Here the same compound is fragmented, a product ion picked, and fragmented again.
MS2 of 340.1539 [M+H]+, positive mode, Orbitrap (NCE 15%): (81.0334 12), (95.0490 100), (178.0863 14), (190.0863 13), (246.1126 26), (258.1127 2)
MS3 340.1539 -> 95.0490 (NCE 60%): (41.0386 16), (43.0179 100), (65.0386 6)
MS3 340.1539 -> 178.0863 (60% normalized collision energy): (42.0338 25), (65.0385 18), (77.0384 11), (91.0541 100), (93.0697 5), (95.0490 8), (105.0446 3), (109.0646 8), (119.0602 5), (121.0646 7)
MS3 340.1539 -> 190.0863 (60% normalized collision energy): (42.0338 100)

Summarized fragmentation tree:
C20H22NO4+ -(C14H15NO3)-> C6H7O+
C20H22NO4+ -(C10H10O2)-> C10H12NO2+
C20H22NO4+ -(C9H10O2)-> C11H12NO2+
{"formula": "C20H21NO4", "smiles": "C(c1ccc(C)o1)N(Cc1ccco1)C(=O)COc1cccc(C)c1"}
